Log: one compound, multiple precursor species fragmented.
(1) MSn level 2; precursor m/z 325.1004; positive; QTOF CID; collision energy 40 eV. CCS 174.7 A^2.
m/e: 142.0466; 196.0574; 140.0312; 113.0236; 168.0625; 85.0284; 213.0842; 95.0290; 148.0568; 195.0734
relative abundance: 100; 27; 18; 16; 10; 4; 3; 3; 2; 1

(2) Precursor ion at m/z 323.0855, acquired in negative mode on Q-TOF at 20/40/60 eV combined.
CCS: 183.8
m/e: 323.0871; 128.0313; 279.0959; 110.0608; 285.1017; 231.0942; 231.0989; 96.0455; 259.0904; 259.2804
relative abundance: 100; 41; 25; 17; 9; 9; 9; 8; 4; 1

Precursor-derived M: 324.0931 from 325.1004 as [M+H]+, 324.0928 from 323.0855 as [M-H]-.
FORMULA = C15H14F2N2O4
FRAGMENTS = from the [M-H]- precursor, 279.0959 C14H13F2N2O2-; 231.0942 C13H12FN2O-; 128.0313 C6H4F2N-; 110.0608 C6H8NO-; 96.0455 C5H6NO-
SMILES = O=C(O)C1CC1C(=O)NC1CCN(c2c(F)cccc2F)C1=O
